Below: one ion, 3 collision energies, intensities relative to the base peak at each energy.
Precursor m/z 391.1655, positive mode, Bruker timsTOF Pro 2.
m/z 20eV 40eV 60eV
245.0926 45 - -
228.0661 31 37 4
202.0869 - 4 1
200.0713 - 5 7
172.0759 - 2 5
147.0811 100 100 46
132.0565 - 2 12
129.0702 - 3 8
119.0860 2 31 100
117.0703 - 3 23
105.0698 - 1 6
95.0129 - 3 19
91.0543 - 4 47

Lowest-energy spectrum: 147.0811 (C10H11O+) on top. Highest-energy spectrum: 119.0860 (C9H11+) on top.
Question: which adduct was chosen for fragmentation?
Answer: [M+H]+
Question: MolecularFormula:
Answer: C23H22N2O4
Question: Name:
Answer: N-(2-methyl-5-{[(4S)-8-methyl-3,4-dihydro-2H-1-benzopyran-4-yl]carbamoyl}phenyl)furan-2-carboxamide
Question: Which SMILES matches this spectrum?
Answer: Cc1ccc(C(=O)NC2CCOc3c(C)cccc32)cc1NC(=O)c1ccco1
